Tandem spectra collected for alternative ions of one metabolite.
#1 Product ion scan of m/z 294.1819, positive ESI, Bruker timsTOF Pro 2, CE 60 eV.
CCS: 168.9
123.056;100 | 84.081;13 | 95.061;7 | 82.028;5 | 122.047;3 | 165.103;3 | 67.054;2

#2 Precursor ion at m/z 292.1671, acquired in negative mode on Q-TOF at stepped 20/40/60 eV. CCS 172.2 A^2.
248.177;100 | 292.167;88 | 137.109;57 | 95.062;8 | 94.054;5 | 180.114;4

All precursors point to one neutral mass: 293.1746 from 294.1819 as [M+H]+, 293.1744 from 292.1671 as [M-H]-.
- What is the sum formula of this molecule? C15H23N3O3
- Assign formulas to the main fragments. from the [M-H]- precursor, 248.177 C14H22N3O-; 180.114 C9H14N3O-; 137.109 C8H13N2-; 95.062 C5H7N2-; 94.054 C5H6N2-
- What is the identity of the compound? 1-(3,5-dimethyl-1-propyl-1H-pyrazole-4-carbonyl)piperidine-3-carboxylic acid
- What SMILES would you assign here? n1(CCC)nc(C)c(C(=O)N2CCCC(C(=O)O)C2)c1C
